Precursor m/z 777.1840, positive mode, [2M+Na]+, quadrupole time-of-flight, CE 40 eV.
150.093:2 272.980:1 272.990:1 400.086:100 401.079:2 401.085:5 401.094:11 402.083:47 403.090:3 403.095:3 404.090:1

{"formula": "C18H20ClN3O2S", "fragments": "400.086 C18H20ClN3NaO2S+", "smiles": "O=C(Nc1ncc(Cc2ccccc2Cl)s1)N1CCOC2(CCC2)C1"}
